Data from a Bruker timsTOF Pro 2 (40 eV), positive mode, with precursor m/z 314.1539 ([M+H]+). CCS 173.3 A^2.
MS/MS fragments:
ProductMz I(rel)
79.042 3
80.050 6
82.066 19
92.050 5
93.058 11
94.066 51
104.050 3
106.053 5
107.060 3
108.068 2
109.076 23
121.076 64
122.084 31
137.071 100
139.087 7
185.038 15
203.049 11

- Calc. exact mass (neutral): 313.1460
- Assign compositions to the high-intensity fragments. 122.084 C7H10N2+; 121.076 C7H9N2+; 109.076 C6H9N2+; 94.066 C6H8N+; 82.066 C5H8N+
- From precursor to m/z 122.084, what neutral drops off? C7H14NO3S
- Molecular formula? C14H23N3O3S
- RDB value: 5
- Please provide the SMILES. CN(C)c1ccc(S(=O)(=O)N(C)CCC2CCCO2)cn1
